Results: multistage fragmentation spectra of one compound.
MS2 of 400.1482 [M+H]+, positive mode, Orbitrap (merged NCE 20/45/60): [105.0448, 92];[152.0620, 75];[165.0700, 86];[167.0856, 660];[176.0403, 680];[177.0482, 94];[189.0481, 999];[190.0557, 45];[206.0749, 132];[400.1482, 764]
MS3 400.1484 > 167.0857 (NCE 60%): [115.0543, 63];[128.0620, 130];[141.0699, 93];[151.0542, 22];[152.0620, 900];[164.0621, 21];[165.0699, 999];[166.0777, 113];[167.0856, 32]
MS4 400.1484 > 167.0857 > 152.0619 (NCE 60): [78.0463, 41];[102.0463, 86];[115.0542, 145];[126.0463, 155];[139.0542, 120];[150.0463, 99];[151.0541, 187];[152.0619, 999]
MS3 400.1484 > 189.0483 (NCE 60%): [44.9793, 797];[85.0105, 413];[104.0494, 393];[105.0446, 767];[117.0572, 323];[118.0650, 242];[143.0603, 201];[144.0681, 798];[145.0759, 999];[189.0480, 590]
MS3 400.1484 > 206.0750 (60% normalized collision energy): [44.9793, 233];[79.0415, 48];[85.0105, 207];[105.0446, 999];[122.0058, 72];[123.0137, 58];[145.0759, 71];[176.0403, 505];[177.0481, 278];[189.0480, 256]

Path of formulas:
C24H22N3OS+ -(C11H11N3OS)-> C13H11+ -(CH3)-> C12H8+
C24H22N3OS+ -(C14H13NO)-> C10H9N2S+
C24H22N3OS+ -(C14H10O)-> C10H12N3S+
Question: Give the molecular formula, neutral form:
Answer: C24H21N3OS
Question: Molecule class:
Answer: Benzene and substituted derivatives / Diphenylmethanes
Question: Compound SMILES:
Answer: O=C(NCCc1csc(-c2ccncc2)n1)C(c1ccccc1)c1ccccc1
